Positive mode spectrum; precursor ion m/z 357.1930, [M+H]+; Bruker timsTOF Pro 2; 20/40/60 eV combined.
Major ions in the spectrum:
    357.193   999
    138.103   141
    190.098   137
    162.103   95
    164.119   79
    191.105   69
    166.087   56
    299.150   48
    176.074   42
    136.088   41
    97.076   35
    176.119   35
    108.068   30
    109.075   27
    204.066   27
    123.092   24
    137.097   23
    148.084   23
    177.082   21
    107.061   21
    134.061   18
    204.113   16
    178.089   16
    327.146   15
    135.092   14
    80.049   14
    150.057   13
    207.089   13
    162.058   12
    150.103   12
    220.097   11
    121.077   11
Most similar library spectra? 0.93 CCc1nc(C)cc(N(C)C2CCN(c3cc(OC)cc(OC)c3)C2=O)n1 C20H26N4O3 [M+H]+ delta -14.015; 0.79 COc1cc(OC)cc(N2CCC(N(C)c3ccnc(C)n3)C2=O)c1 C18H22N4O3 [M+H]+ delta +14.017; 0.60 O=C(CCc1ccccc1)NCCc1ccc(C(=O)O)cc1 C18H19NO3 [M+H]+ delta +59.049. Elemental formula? C19H24N4O3. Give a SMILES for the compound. COc1cc(OC)cc(N2CCC(N(C)c3cc(C)nc(C)n3)C2=O)c1.
